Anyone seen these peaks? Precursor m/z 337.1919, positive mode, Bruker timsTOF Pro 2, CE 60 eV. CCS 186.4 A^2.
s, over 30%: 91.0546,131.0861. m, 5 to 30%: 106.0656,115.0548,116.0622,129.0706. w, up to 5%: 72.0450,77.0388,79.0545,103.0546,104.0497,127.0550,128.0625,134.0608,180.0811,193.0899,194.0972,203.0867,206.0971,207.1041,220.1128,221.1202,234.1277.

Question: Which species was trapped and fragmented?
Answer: [M+H]+
Question: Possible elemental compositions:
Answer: C21H24N2O2 (+2.5 ppm), C18H28ClF3 (+4.3 ppm), C14H21FN8O (+7.1 ppm); 32 CHNOPSFCl formulas within 10 ppm
Question: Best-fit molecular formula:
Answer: C21H24N2O2
Question: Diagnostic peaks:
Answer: 91.0546 = benzyl/tropylium
Question: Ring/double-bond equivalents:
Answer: 11
Question: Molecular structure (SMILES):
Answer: c1(C)ccc(C(=O)N(C)C)cc1NC(=O)C1CCCc2ccccc21
